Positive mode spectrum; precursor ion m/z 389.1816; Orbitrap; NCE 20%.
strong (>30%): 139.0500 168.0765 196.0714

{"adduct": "[M+H]+", "candidate_formulas": "C19H24N4O5 (-0.9 ppm), C10H23F3N10OS (+3.6 ppm), C21H34Cl2S (-3.9 ppm); 47 CHNOPSFCl formulas within 5 ppm", "formula": "C19H24N4O5", "groups": "ester, amide, methoxy, benzene ring, pyrazole", "smiles": "CCCCOC(=O)c1ccc(NC(=O)CNC(=O)c2cn(C)nc2OC)cc1"}
